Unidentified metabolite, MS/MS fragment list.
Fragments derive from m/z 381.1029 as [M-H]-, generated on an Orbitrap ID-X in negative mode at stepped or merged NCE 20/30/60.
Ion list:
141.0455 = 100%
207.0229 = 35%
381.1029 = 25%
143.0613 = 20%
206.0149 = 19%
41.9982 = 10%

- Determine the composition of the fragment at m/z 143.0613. C9H7N2-
- Structurally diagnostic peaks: 41.9982 = cyanate
- Formula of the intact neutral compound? C19H18N4O3S
- Determine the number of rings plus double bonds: 13
- Which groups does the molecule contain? amide; aniline nitrogen; sulfonamide; benzene ring; pyrazole
- Give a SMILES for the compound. NC(=O)C1CCN(S(=O)(=O)c2cnn(-c3ccccc3)c2)c2ccccc21
